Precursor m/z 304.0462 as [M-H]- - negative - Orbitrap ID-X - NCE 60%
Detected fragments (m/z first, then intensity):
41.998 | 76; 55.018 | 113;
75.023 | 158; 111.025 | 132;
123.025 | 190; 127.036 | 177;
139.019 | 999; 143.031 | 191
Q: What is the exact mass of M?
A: 305.0533
Q: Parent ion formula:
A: C12H12F2NO4S-
Q: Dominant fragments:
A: 127.036 C7H5F2-; 55.018 C3H3O-; 41.998 CNO-
Q: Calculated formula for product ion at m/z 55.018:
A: C3H3O-
Q: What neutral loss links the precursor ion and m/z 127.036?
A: C5H7NO4S
Q: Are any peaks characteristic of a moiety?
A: 41.998 = cyanate
Q: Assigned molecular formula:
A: C12H13F2NO4S
Q: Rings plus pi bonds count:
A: 6
Q: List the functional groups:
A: amide; sulfonamide; benzene ring; aryl fluoride
Q: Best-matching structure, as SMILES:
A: N(C(=O)C1(C)COC1)S(=O)(=O)c1cc(F)c(C)cc1F
